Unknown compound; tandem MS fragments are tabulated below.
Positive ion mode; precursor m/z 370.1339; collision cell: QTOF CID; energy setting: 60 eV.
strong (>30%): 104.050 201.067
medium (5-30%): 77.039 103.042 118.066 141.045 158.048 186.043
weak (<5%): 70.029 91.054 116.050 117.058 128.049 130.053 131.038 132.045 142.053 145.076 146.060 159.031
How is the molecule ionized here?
[M+H]+
Neutral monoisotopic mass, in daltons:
369.1259
Which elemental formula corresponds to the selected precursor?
C18H20N5O2S+
Note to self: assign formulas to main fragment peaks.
201.067 C11H9N2O2+, 141.045 C9H5N2+, 130.053 C8H6N2+, 77.039 C6H5+
m/z 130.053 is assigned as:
C8H6N2+
To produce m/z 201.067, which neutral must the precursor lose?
C7H11N3S
Which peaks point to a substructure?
77.039 = phenyl
What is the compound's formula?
C18H19N5O2S
What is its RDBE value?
12
List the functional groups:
amide, methoxy, aniline nitrogen, benzene ring, piperazine, pyrazole, thiazole
Structural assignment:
COc1cn(-c2ccccc2)nc1C(=O)N1CCN(c2nccs2)CC1
